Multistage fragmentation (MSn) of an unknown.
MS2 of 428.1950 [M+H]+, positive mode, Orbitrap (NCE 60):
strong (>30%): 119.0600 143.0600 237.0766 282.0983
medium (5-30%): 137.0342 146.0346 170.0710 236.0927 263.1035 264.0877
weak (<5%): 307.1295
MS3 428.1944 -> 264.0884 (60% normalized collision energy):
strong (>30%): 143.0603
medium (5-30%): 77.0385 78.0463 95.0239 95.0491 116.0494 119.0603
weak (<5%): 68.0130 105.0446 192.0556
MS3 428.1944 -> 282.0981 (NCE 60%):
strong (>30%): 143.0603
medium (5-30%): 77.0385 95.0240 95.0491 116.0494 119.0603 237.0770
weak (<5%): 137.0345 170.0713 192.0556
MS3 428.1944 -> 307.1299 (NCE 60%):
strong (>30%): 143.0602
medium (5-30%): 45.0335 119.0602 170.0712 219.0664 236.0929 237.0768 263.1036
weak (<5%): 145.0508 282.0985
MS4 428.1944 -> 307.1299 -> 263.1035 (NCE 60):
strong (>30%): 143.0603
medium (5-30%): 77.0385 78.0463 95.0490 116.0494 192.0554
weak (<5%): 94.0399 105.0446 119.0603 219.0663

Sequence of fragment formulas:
C22H22N9O+ -(C8H12N4)-> C14H10N5O+
C22H22N9O+ -(C6H7N3)-> C16H15N6O+ -(C2H4O)-> C14H11N6+
1. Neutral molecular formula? C22H21N9O
2. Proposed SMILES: O=C(c1cn(-c2cc(Nc3ccccc3)ncn2)cn1)N1CCN(c2ncccn2)CC1
3. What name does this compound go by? N-PHENYL-6-{4-[4-(PYRIMIDIN-2-YL)PIPERAZINE-1-CARBONYL]-1H-IMIDAZOL-1-YL}PYRIMIDIN-4-AMINE
